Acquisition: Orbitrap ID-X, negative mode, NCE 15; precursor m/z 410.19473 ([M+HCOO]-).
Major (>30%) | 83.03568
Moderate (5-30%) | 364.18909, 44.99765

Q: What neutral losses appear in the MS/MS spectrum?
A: CH2O2 (formic acid from the adduct) to 364.18909
Q: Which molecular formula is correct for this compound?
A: C19H23N7O
Q: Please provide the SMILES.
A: n1(C(Cc2ccccc2)C(=O)NCc2cccc(N(C)C)n2)nnnc1C
